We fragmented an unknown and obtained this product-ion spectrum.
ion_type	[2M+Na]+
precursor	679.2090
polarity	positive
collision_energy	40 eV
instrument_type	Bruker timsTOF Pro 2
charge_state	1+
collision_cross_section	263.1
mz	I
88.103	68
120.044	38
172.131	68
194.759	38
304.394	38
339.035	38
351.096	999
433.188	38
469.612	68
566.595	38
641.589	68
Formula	C17H17ClN4O
Smiles	c1(C)noc2ncnc(N3CCCC3Cc3ccccc3Cl)c12
Name	2-[(2-chlorophenyl)methyl]-1-{3-methyl-[1,2]oxazolo[5,4-d]pyrimidin-4-yl}pyrrolidine
